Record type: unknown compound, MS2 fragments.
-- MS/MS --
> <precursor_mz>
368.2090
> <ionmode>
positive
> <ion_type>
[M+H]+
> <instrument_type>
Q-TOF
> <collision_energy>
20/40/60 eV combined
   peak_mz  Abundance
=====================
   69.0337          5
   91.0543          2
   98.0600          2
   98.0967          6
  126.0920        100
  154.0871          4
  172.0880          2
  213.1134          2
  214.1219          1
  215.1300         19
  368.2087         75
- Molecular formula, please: C20H25N5O2
- Structure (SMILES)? CCC(C(=O)N1CCn2c(Cc3ccccc3)nnc2C1)N1CCCC1=O
- Compound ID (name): 1-(1-{3-benzyl-5H,6H,7H,8H-[1,2,4]triazolo[4,3-a]pyrazin-7-yl}-1-oxobutan-2-yl)pyrrolidin-2-one
